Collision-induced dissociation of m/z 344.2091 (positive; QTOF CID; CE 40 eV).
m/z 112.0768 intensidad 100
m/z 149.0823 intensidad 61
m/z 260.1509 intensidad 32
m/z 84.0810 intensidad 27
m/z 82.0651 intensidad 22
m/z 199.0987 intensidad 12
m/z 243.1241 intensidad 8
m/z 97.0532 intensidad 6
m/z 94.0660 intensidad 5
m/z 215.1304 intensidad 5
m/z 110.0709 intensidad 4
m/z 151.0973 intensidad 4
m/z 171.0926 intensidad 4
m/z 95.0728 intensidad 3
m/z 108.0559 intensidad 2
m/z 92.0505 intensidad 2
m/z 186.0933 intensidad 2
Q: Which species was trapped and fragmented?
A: [M+H]+
Q: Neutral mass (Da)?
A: 343.2008
Q: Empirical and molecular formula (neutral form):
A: C18H25N5O2
Q: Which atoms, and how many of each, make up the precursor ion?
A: C18H26N5O2+
Q: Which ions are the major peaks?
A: 260.1509 C13H18N5O+, 243.1241 C13H15N4O+, 199.0987 C11H11N4+, 149.0823 C7H9N4+, 112.0768 C6H10NO+, 94.0660 C6H8N+, 84.0810 C5H10N+, 82.0651 C5H8N+
Q: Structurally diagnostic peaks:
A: 84.0810 = tetrahydropyridinium (piperidine type)
Q: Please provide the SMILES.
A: Cc1n[nH]c2ncc(NC(=O)C3CCN(C(=O)C(C)(C)C)CC3)cc12
